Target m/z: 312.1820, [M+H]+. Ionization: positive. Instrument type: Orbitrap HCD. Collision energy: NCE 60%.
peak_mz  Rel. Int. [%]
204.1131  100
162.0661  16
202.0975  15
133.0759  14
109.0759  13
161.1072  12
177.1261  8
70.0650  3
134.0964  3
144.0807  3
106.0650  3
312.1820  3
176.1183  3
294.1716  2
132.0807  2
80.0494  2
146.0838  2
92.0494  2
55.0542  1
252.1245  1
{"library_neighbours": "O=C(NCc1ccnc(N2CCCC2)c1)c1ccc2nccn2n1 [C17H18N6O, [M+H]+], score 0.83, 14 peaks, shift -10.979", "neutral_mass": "311.1746", "candidate_formulas": "C17H21N5O (+0.4 ppm), C9H23ClFN9 (-0.6 ppm), C13H26FNO6 (+1.0 ppm), C14H30FNOS2 (-1.8 ppm), C14H22FN5O2 (-3.3 ppm); 10 CHNOPSFCl formulas within 5 ppm", "formula": "C17H21N5O", "rdbe": "10", "smiles": "CCc1cc(C(=O)NCc2ccnc(N3CCCC3)c2)ncn1"}
